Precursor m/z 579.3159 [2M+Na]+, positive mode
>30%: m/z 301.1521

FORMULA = C15H22N2O3
FRAGMENTS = 301.1521 C15H22N2NaO3+
INSTRUMENT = Bruker timsTOF Pro 2
COLLISION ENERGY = 60 eV
CCS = 239.6
